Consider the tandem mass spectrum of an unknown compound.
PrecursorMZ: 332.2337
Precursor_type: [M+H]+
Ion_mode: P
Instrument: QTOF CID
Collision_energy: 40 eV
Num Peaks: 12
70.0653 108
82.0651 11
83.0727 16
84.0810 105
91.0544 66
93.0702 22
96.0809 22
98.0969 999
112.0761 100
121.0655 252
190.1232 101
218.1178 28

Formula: C19H29N3O2
Smiles: c1ccc(OCC(=O)N2CCCC2)c(CNCC2CCCN2C)c1
